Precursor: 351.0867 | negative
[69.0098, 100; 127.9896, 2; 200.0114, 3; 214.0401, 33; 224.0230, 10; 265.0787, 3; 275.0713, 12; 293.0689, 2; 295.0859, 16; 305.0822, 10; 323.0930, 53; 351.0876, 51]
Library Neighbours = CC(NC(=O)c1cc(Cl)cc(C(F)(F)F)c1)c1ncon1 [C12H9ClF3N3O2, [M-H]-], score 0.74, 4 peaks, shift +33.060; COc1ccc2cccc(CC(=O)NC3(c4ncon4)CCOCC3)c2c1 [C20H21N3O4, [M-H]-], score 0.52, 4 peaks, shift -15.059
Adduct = [M-H]-
Formula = C15H17ClN4O4
Fragments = 323.0930 C14H16ClN4O3-, 305.0822 C14H14ClN4O2-, 275.0713 C13H12ClN4O-, 69.0098 C2HN2O-
Neutral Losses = CO (carbon monoxide) to 323.0930
Smiles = CCOc1ncc(C(=O)NC2(c3ncon3)CCOCC2)cc1Cl
Instrument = Bruker timsTOF Pro 2
Collision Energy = 20 eV
Ccs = 187.6
